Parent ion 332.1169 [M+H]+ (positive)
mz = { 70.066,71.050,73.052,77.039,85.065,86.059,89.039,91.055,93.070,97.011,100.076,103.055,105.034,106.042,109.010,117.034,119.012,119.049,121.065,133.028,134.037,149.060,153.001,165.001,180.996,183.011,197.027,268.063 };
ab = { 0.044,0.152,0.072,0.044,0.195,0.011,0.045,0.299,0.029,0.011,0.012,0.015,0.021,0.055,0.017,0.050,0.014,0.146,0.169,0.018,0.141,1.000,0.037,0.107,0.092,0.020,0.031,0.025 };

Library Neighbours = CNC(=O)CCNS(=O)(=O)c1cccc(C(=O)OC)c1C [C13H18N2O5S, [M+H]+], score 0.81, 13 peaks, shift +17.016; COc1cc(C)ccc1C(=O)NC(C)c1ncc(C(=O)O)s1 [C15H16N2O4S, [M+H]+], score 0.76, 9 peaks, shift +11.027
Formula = C14H21NO6S
Smiles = c1ccc(C(=O)OC)c(C)c1S(=O)(=O)NC(CCO)COC
Instrument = Bruker timsTOF Pro 2
Collision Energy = 40 eV
Ccs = 169.2
